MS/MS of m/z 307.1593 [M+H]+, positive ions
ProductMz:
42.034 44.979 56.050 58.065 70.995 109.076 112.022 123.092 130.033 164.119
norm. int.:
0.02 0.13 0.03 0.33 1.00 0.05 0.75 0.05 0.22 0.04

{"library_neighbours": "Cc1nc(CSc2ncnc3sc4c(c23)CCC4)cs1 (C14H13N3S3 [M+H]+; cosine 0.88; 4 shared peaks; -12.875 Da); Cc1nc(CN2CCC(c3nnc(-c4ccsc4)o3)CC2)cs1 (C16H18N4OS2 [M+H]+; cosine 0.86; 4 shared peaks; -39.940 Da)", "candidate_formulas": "C16H28Cl2O (+1.0 ppm), C12H23FN4O2S (-1.8 ppm), C15H22N4OS (+1.9 ppm), C20H19FN2 (-3.9 ppm); 12 CHNOPSFCl formulas within 5 ppm", "formula": "C15H22N4OS", "smiles": "N1(C)CCOCC1c1c(C)nn(Cc2csc(C)n2)c1C", "instrument": "Orbitrap ID-X", "collision_energy": "NCE 60"}
